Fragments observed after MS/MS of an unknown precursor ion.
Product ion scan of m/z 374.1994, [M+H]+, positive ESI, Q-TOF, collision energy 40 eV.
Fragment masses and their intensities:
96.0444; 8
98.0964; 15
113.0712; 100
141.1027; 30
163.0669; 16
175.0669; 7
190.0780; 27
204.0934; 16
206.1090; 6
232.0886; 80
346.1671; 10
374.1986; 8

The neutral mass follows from [M+H]+ as 374.1994 - 1.0073 = 373.1921 Da.
Elemental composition C19H24FN5O2 (+1.9 ppm, RDBE 10), picked from 53 formulas within 10 ppm.
Peak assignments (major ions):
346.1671 C17H21FN5O2+, loss of ethylene (C2H4)
232.0886 C12H11FN3O+, loss of C7H14N2O
204.0934 C11H11FN3+, loss of C8H14N2O2
190.0780 C10H9FN3+, loss of C9H16N2O2
163.0669 C9H8FN2+, loss of C10H17N3O2
141.1027 C7H13N2O+, loss of C12H12FN3O
113.0712 C5H9N2O+, loss of C14H16FN3O
98.0964 C6H12N+, loss of C13H13FN4O2
96.0444 C5H6NO+, loss of C14H19FN4O
Annotated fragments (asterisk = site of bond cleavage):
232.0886 *C(=O)N1CCN(c2ccc(F)cc2C#N)CC1
204.0934 *N1CCN(c2ccc(F)cc2C#N)CC1
141.1027 *C(=O)N1CCC(N(C)C)C1
113.0712 *C(=O)N1CCN(*)CC1
Identified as 2-(4-{2-[(3R)-3-(dimethylamino)pyrrolidin-1-yl]-2-oxoacetyl}piperazin-1-yl)-5-fluorobenzonitrile (C19H24FN5O2); SMILES: CN(C)C1CCN(C(=O)C(=O)N2CCN(c3ccc(F)cc3C#N)CC2)C1
